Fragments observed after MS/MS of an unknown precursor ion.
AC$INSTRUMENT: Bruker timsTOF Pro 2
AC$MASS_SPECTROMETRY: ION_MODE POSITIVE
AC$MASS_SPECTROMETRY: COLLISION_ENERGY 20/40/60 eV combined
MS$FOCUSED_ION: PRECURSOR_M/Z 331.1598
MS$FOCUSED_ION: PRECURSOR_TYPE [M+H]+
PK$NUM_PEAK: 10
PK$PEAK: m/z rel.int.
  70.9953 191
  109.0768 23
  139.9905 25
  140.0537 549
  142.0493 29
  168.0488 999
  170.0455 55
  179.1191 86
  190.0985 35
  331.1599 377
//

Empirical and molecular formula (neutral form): C17H22N4OS. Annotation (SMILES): CCCc1nc(C)c(C(=O)N2CCN(c3ccccn3)CC2)s1.
